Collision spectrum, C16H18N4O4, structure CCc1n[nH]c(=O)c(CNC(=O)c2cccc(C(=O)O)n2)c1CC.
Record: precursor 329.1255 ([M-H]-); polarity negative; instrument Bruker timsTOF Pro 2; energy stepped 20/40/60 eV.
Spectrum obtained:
- tall: 285.1363 [C15H17N4O2-], 329.1247 [C16H17N4O4-]
- medium: 78.0333 [C5H4N-], 121.0395 [C6H5N2O-], 122.0247 [C6H4NO2-], 136.0503, 165.0324 [C7H5N2O3-], 175.0375, 175.0973, 218.0941, 219.0730, 219.0776
Collision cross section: 182.9
